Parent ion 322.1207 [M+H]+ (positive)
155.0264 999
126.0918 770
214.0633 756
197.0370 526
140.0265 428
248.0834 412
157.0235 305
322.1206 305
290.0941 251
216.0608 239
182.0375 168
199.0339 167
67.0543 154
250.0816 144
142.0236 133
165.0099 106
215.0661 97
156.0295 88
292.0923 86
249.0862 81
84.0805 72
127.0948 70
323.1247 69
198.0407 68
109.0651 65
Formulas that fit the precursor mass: C12H17F2N3O5 (-0.6 ppm), C17H20ClNO3 (+0.8 ppm), C16H20NO4P (+1.3 ppm), C9H18F3N3O6 (-4.2 ppm), C15H17ClFN5 (-6.9 ppm); 53 CHNOPSFCl formulas within 10 ppm. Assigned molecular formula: C17H20ClNO3. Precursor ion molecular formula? C17H21ClNO3+. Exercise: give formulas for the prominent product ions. 214.0633 C10H13ClNO2+, 197.0370 C10H10ClO2+, 155.0264 C8H8ClO+, 140.0265 C7H7ClN+, 126.0918 C7H12NO+. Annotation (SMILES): COC(=O)CC(NC(=O)CC1C=CCC1)c1ccccc1Cl. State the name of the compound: methyl 3-(2-chlorophenyl)-3-[2-(cyclopent-2-en-1-yl)acetamido]propanoate. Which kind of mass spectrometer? Bruker timsTOF Pro 2. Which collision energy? 20 eV. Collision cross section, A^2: 170.0.
